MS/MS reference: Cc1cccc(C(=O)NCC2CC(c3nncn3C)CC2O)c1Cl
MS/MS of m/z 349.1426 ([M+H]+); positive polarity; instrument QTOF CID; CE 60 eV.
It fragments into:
mz[125.0156]=100 (C7H6Cl+);
mz[153.0106]=81 (C8H6ClO+);
mz[89.0390]=13 (C7H5+);
mz[98.9999]=9;
mz[146.0719]=8 (C8H8N3+);
mz[147.0799]=7;
mz[162.1031]=6 (C9H12N3+);
mz[77.0392]=4 (C6H5+)
